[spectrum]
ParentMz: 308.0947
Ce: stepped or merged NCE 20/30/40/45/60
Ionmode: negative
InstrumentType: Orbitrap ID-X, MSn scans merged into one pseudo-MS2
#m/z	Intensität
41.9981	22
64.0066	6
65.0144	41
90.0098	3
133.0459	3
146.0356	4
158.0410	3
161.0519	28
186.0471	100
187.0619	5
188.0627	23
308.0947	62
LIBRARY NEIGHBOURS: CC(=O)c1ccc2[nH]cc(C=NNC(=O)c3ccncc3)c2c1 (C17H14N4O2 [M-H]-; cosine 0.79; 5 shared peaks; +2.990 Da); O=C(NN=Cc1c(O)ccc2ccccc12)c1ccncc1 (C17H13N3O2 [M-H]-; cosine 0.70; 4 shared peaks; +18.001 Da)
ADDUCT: [M-H]-
FORMULA: C16H12FN5O
DIAGNOSTIC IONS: 41.9981 = cyanate
SMILES: O=C(NN=Cc1cn[nH]c1-c1ccc(F)cc1)c1ccncc1
